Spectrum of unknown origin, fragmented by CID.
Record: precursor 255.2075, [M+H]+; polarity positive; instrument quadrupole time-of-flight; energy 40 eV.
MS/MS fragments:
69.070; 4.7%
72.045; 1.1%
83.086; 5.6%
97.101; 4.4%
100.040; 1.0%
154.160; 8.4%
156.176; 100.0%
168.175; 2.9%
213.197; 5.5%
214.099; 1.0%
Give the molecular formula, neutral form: C14H26N2O2. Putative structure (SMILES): C(C)C1(CC)CCCN(C(=O)CNC(C)=O)CC1.
